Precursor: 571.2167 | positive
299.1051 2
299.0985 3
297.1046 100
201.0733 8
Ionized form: [2M+Na]+. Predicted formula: C15H18N2OS. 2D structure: CCc1ccc(C(NC(=O)CN)c2cccs2)cc1. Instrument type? Bruker timsTOF Pro 2. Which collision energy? 40 eV. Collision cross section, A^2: 242.4.
